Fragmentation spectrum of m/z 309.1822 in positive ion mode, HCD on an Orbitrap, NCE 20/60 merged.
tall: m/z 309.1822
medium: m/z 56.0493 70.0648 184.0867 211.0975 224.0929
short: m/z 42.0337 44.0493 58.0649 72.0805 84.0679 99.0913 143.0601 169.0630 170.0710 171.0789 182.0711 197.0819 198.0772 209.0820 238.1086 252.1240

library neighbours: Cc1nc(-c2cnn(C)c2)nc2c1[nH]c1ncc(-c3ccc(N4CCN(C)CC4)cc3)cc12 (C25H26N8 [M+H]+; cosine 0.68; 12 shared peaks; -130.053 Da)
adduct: [M+H]+
neutral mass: 308.1749
formula: C17H20N6
groups: tertiary amine; aniline nitrogen; benzene ring; piperazine
smiles: CN1CCN(c2cc3c(nn2)N2CCN3c3ccccc32)CC1
